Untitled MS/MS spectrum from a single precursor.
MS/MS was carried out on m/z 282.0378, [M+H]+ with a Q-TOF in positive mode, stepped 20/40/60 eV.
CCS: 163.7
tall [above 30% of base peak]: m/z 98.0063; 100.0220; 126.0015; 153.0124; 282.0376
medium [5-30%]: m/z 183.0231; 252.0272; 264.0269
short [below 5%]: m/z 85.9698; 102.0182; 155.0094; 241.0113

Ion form [M+H]+; neutral M computed as 282.0378 - 1.0073 = 281.0305.
50 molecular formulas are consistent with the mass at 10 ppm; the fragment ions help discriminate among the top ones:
C11H11N3O2S2 +4.5 ppm, 98%
C10H13ClFNO3S +5.9 ppm, 98%
C9H13FNO4PS +6.5 ppm, 98%
C8H9F2N3O4S +8.3 ppm, 95%
Equal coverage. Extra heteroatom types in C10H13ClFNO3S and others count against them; C11H11N3O2S2 stands (+4.5 ppm, RDBE 8).
MS2 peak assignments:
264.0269 C11H10N3OS2+, loss of water (H2O)
252.0272 C10H10N3OS2+, loss of formaldehyde (CH2O)
183.0231 C7H7N2O2S+, loss of C4H5NS
153.0124 C6H5N2OS+, loss of C5H7NOS
126.0015 C5H4NOS+, loss of C6H8N2OS
100.0220 C4H6NS+, loss of C7H6N2O2S
98.0063 C4H4NS+, loss of C7H8N2O2S
Spectrum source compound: Cc1ncc(C(=O)Nc2nc3c(s2)COCC3)s1, C11H11N3O2S2.
